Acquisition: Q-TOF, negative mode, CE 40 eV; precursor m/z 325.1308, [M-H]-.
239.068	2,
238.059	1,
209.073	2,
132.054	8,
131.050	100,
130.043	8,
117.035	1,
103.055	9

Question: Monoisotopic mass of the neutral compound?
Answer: 326.1379
Question: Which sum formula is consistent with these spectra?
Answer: C17H18N4O3
Question: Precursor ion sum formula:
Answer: C17H17N4O3-
Question: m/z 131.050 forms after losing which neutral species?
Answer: C8H10N4O2
Question: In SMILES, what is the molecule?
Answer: CN(C)C(=O)Cn1cc(NC(=O)C2=Cc3ccccc3OC2)cn1
